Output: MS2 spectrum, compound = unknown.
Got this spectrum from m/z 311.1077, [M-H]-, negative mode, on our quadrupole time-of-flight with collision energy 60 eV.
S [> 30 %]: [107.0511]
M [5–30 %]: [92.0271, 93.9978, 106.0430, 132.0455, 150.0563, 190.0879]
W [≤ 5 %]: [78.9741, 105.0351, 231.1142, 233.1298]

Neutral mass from [M-H]-: 311.1077 + 1.0073 = 312.1150 Da.
Accurate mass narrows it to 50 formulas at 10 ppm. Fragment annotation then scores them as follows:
C13H18FN4O2P -0.5 ppm, 100%
C12H14F2N6O2 +1.1 ppm, 97%
C14H20N2O4S +1.9 ppm, 100%
C7H15ClF2N10 +3.9 ppm, 96%
Candidate C14H20N2O4S preferred (+1.9 ppm, RDBE 6); candidates such as C13H18FN4O2P achieve the same coverage only with more heteroatom kinds.
Product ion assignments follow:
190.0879 C11H12NO2-, loss of C3H7NO2S
150.0563 C8H8NO2-, loss of C6H11NO2S
132.0455 C8H6NO-, loss of C6H13NO3S
107.0511 C7H7O-, loss of C7H12N2O3S
106.0430 C7H6O-, loss of C7H13N2O3S
93.9978 CH4NO2S-, loss of C13H15NO2
92.0271 C6H4O-, loss of C8H15N2O3S
This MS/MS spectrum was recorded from c1cc(C)cc(O)c1C(=O)NCC1CCN(S(C)(=O)=O)C1, which has the formula C14H20N2O4S.
